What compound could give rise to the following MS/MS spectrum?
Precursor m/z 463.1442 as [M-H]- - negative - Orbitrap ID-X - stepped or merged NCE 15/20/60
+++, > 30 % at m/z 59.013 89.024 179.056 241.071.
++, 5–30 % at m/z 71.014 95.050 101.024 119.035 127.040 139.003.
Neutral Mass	464.1530
Precursor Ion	C19H27O13-
Formula	C19H28O13
Rdbe	6
Class	Terpene glycosides
Np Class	Terpenoids; Monoterpenoids; Secoiridoid monoterpenoids
Smiles	COC(=O)C1=COC(OC2OC(CO)C(O)C(O)C2O)C(C(C)OC(C)=O)C1CC(=O)O
Name	Diderroside
